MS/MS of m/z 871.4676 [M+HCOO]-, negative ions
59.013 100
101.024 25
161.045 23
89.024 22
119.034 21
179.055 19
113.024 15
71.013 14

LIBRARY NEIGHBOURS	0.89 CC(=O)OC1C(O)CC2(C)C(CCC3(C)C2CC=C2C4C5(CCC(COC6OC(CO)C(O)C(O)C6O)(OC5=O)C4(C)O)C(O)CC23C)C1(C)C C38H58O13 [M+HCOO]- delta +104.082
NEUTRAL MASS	826.4715
FORMULA	C43H70O15
DIAGNOSTIC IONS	113.024 = hexuronic-acid or hexose ring fragment, 59.013 = acetate or sugar cross-ring ion
GROUPS	ester, alcohol, glycoside, steroid-type tetracycle
SMILES	CC(=O)OC1C(OC2CCC34CC35CCC3(C)C(C6(C)CCC(C(C)(C)O)O6)C(O)CC3(C)C5CC(OC3OC(CO)C(O)C(O)C3O)C4C2(C)C)OCC(O)C1O
NAME	Astragaloside II
REPORTED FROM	Astragalus mongholicus, Astragalus membranaceus, Astragalus oleifolius, Astragalus trigonus, among others
INSTRUMENT	Orbitrap ID-X
COLLISION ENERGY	NCE 30%
